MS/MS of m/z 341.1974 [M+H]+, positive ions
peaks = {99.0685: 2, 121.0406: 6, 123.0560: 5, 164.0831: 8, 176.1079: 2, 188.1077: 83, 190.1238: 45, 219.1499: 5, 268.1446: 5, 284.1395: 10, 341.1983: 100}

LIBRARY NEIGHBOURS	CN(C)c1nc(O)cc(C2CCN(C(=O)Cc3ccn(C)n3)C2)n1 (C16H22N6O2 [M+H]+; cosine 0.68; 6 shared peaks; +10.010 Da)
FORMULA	C19H24N4O2
FRAGMENTS	284.1395 C16H18N3O2+, 190.1238 C12H16NO+, 188.1077 C12H14NO+, 164.0831 C8H10N3O+, 121.0406 C6H5N2O+
SMILES	Cc1nnccc1C(=O)N(C)CC1OCCN(C)C1c1ccccc1
INSTRUMENT	Bruker timsTOF Pro 2
COLLISION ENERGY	20 eV
CCS	182.3
